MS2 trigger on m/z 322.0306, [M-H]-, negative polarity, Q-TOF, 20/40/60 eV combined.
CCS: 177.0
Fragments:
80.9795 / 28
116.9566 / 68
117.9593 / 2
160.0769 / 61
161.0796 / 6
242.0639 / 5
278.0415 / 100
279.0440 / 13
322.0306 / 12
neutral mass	323.0383
formula	C15H14ClNO3S
smiles	s1c(Cl)ccc1C(=O)Nc1ccc(C(C)(C)C(=O)O)cc1
name	2-[4-(5-chlorothiophene-2-amido)phenyl]-2-methylpropanoic acid
